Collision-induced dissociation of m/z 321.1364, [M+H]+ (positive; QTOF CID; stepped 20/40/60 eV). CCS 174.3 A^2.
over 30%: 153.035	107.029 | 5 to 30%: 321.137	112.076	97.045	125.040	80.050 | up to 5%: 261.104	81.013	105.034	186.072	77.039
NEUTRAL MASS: 320.1285
PRECURSOR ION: C15H18FN4O3+
FRAGMENTS: 153.035 C8H6FO2+, 125.040 C7H6FO+, 112.076 C6H10NO+, 107.029 C7H4F+, 97.045 C6H6F+
FORMULA: C15H17FN4O3
RDBE: 9
GROUPS: amide, alcohol, methoxy, benzene ring, pyrrolidine, aryl fluoride
SMILES: COC1CN(C(=O)c2ccc(CO)c(F)c2)CC1c1c[nH]nn1
